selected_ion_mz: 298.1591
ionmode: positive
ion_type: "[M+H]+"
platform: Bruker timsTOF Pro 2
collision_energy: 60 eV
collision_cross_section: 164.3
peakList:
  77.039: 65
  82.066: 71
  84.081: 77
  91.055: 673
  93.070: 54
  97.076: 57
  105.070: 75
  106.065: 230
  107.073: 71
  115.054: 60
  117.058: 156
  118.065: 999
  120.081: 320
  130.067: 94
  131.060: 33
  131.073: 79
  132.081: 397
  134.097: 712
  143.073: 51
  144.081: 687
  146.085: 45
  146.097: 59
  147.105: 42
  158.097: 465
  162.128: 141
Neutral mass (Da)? 297.1511
Precursor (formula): C14H24N3O2S+
Annotated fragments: 144.081 C10H10N+; 134.097 C9H12N+; 118.065 C8H8N+
Which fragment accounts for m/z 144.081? C10H10N+
Precursor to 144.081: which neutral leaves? C4H14N2O2S
Characteristic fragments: 91.055 = benzyl/tropylium
Elemental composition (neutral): C14H23N3O2S
How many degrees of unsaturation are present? 5
List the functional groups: tertiary amine; aniline nitrogen; sulfonamide; benzene ring
Inferred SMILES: CCC1CN(C)c2ccccc2CN1CCS(N)(=O)=O
